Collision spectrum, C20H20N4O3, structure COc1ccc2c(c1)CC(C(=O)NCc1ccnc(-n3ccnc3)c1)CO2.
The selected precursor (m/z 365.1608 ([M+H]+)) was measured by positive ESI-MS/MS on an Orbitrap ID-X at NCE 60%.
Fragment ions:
107.0604,3 = C6H7N2+; 131.0604,3 = C8H7N2+; 135.0804,2 = C9H11O+; 146.0713,7 = C8H8N3+; 158.0713,20 = C9H8N3+; 159.0791,17 = C9H9N3+; 173.0823,11 = C9H9N4+; 175.0981,4 = C9H11N4+; 229.1086,100 = C12H13N4O+
